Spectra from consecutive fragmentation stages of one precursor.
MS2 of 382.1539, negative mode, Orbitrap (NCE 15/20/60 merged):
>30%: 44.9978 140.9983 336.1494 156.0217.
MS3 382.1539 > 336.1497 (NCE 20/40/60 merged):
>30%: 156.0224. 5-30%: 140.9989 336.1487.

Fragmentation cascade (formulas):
C18H25ClN3O4- -(CH2O2)-> C17H23ClN3O2-
Adduct	[M+HCOO]-
Formula	C17H24ClN3O2
Smiles	CN1C2CCCC1CC(NC(=O)Nc1cc(Cl)ccc1OC)C2
